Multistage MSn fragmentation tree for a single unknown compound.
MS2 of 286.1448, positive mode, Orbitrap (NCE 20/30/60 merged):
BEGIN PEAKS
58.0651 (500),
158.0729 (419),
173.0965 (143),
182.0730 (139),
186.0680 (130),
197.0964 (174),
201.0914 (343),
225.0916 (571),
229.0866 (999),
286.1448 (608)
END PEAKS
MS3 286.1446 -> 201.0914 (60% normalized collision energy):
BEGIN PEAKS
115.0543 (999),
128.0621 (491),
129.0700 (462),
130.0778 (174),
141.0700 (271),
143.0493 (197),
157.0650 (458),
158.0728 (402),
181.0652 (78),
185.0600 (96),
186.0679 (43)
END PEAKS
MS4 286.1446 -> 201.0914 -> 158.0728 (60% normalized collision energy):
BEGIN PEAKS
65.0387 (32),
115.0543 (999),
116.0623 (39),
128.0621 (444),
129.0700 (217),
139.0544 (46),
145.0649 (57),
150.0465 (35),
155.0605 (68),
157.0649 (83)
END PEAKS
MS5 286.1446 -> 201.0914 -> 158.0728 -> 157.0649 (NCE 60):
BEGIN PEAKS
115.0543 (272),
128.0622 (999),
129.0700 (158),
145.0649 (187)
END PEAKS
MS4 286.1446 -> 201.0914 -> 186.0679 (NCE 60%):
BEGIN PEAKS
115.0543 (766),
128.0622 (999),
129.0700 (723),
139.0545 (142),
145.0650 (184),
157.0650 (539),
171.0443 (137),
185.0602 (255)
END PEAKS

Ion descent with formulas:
C17H20NO3+ -(C4H7NO)-> C13H13O2+ -(C2H3O)-> C11H10O+ -(H)-> C11H9O+
C17H20NO3+ -(C4H7NO)-> C13H13O2+ -(CH3)-> C12H10O2+
Q: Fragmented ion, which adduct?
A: [M+H]+
Q: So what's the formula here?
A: C17H19NO3
Q: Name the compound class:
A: Amaryllidaceae alkaloids / Galanthamine-type amaryllidaceae alkaloids
Q: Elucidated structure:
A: C12CC(=O)C=CC13CCN(C)Cc1ccc(OC)c(c13)O2
Q: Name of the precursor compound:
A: Galanthaminone
Q: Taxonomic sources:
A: Ungernia victoris, Leucojum aestivum, among others
